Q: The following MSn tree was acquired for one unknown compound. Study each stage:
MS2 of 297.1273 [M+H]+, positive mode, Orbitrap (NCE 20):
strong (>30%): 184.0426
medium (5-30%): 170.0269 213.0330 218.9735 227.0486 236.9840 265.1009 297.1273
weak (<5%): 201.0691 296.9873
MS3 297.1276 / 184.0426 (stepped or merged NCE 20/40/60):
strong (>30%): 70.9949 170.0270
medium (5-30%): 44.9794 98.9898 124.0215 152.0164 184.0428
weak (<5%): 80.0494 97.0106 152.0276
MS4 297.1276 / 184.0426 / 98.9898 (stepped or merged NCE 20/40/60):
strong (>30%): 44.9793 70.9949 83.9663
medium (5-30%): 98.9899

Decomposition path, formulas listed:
C14H21N2O3S+, minus C6H11NO gives C8H10NO2S+
formula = C14H20N2O3S
smiles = O(C)C(=O)c1nc(CCNC(=O)C(C)C2CC2)sc1C
